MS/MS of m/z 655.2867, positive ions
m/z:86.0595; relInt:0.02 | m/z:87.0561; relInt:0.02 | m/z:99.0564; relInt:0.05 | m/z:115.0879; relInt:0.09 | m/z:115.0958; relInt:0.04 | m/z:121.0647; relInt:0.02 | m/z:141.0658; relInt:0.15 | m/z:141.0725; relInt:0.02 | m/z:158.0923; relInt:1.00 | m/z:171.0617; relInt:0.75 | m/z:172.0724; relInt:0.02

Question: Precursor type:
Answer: [2M+H]+
Question: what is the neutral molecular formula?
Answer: C15H19F2N3O3
Question: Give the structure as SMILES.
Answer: CC(NC(=O)N1CCNC(=O)CC1)c1ccc(OC(F)F)cc1
Question: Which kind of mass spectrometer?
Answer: Bruker timsTOF Pro 2
Question: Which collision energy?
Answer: 40 eV
Question: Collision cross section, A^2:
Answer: 229.7
